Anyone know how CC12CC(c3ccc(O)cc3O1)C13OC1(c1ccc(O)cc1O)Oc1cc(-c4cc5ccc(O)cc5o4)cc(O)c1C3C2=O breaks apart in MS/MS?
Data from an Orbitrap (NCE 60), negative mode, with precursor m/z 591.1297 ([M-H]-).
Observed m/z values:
[65.039,9][C5H5-] [67.018,5][C4H3O-] [91.018,3][C6H3O-] [108.021,3][C6H4O2-] [109.029,100][C6H5O2-] [135.008,4][C7H3O3-] [136.016,3][C7H4O3-] [201.055,2][C12H9O3-] [240.042,3][C14H8O4-] [241.049,3][C14H9O4-] [280.037,2][C16H8O5-] [281.045,3][C16H9O5-] [293.044,21][C17H9O5-] [344.068,4][C21H12O5-] [345.076,3][C21H13O5-] [359.055,3][C21H11O6-] [372.063,14][C22H12O6-] [373.071,32][C22H13O6-] [463.082,4][C28H15O7-] [481.092,4][C28H17O8-]
